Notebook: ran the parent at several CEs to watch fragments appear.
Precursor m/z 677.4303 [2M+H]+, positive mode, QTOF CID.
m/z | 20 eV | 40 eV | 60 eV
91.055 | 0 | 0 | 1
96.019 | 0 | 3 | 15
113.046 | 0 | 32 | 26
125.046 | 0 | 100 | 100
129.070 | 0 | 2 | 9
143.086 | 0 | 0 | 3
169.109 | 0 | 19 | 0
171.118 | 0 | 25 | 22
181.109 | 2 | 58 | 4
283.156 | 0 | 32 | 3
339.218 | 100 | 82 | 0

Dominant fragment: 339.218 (C20H27N4O+) at low energy, 125.046 (C4H5N4O+) at high energy.
Peak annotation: 339.218 C20H27N4O+, 283.156 C16H19N4O+, 181.109 C8H13N4O+, 171.118 C13H15+, 169.109 C7H13N4O+, 125.046 C4H5N4O+, 96.019 C3H2N3O+
Proposed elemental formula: C20H26N4O
Canonical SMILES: c1nc(C(=O)N2CC3(CCCC3)C2c2ccccc2)nn1C(C)(C)C
